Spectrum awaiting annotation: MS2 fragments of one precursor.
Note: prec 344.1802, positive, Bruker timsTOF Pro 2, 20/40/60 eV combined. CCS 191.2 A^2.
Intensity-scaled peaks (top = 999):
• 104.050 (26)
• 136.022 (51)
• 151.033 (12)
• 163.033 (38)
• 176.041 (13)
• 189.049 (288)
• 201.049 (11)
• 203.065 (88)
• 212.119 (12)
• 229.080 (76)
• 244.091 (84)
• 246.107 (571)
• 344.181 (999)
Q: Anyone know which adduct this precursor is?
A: [M+H]+
Q: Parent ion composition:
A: C19H26N3OS+
Q: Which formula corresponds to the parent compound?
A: C19H25N3OS
Q: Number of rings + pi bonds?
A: 9
Q: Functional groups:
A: amide, pyridine, piperidine, thiazole
Q: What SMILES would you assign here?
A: CC(C)(C)CC(=O)N1CCC(c2nc(-c3ccncc3)cs2)CC1
